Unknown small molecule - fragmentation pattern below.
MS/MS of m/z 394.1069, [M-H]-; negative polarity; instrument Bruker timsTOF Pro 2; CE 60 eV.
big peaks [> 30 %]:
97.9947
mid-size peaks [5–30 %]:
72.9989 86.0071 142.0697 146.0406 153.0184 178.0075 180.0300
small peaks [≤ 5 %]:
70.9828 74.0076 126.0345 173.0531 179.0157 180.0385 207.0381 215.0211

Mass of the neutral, [M-H]- basis: 394.1069 + 1.0073 = 395.1142 Da
Elemental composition C18H22FN3O2S2 (+1.1 ppm, RDBE 9), picked from 155 formulas within 10 ppm.
Peak-by-peak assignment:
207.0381 C10H8FN2S-, loss of C8H13NO2S
142.0697 C7H12NS-, loss of C11H9FN2O2S
97.9947 C3H2N2S-, loss of C15H19FNO2S
86.0071 C3H4NS-, loss of C15H17FN2O2S
74.0076 C2H4NS-, loss of C16H17FN2O2S
72.9989 C2H3NS-, loss of C16H18FN2O2S
Verdict: N-{5-[(4-fluorophenyl)methyl]-1,3-thiazol-2-yl}-7,7-dimethyl-1-oxo-1lambda4,4-thiazepane-4-carboxamide, formula C18H22FN3O2S2, SMILES CC1(C)CCN(C(=O)Nc2ncc(Cc3ccc(F)cc3)s2)CCS1=O.
Chiral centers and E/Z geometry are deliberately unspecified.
